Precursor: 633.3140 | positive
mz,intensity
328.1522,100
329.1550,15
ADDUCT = [2M+Na]+
FORMULA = C17H23NO4
FRAGMENTS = 328.1522 C17H23NNaO4+
INSTRUMENT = Bruker timsTOF Pro 2
COLLISION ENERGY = 20 eV
CCS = 231.9
